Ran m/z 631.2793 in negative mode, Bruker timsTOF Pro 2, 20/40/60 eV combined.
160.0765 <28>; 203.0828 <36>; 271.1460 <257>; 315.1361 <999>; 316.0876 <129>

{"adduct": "[2M-H]-", "formula": "C17H20N2O4", "fragments": "315.1361 C17H19N2O4-, 271.1460 C16H19N2O2-, 203.0828 C11H11N2O2-", "smiles": "CC1(C(=O)O)CCN(C(=O)c2cccc(N3CCCC3=O)c2)C1"}
